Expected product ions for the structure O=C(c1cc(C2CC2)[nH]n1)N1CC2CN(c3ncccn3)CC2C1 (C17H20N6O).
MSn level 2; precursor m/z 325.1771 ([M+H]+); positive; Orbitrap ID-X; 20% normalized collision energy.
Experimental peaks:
s (> 30 %): 325.1772 | m (5–30 %): 191.1291 205.1085 | w (≤ 5 %): 153.0658 189.1135
